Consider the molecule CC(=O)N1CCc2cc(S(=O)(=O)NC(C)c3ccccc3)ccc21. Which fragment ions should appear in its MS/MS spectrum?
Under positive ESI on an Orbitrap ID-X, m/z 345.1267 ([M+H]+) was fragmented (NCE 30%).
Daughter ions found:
# big peaks, >30%
224.039; 162.092; 161.084; 119.073; 118.065; 105.070
# mid-size peaks, 5-30%
345.128; 241.065; 176.095; 160.076; 134.060
